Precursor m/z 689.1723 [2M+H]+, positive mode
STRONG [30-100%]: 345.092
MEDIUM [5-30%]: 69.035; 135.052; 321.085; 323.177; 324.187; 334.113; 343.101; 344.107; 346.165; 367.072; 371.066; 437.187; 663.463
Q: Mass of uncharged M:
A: 344.0831
Q: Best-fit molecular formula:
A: C17H16N2O4S
Q: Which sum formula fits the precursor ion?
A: C34H33N4O8S2+
Q: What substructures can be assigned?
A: sulfone, benzene ring
Q: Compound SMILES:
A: CCOc1ccc(-c2nc(-c3ccc(S(C)(=O)=O)cc3)no2)cc1
Q: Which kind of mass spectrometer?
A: Bruker timsTOF Pro 2
Q: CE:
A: stepped 20/40/60 eV
Q: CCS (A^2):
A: 254.7
